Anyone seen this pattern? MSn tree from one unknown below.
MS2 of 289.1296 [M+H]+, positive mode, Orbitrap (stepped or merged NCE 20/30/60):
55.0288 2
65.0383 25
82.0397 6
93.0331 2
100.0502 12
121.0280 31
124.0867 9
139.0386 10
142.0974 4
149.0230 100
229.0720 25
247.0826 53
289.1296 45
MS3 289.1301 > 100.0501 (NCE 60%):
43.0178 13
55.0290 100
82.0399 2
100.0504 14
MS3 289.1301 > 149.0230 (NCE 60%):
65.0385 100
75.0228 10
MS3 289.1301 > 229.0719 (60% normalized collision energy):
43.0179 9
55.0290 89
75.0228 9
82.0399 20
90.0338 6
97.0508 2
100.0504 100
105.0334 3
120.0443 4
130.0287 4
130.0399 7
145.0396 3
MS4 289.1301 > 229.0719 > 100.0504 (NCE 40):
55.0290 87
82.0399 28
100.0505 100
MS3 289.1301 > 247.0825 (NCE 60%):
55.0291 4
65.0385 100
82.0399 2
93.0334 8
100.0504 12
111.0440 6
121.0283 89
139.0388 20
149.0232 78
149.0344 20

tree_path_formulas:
C14H17N4O3+ -(C6H12N4)-> C8H5O3+
C14H17N4O3+ -(C3H8O)-> C11H9N4O2+
C14H17N4O3+ -(C3H6)-> C11H11N4O3+
{"formula": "C14H16N4O3", "smiles": "OC(=O)c1cccc(C(=O)NCc2ncnn2C(C)C)c1"}
